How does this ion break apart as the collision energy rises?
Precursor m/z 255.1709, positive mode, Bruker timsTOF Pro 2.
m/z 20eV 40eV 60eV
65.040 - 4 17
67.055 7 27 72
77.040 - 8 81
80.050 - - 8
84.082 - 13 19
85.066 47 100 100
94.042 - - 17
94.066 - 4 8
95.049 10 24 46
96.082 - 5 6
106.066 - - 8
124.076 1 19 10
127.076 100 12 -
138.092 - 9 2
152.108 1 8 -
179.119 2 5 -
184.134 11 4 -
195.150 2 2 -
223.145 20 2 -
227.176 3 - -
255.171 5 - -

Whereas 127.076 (C7H11O2+) is the most intense fragment under gentle conditions, 85.066 (C5H9O+) prevails under harsh ones.
Adduct	[M+H]+
Fragments	223.145 C12H19N2O2+, 184.134 C10H18NO2+, 127.076 C7H11O2+, 124.076 C7H10NO+, 95.049 C6H7O+, 94.042 C6H6O+, 85.066 C5H9O+, 84.082 C5H10N+
Formula	C13H22N2O3
Smiles	COCCC1(C(=O)N2CCCNC(=O)C2C)CC1
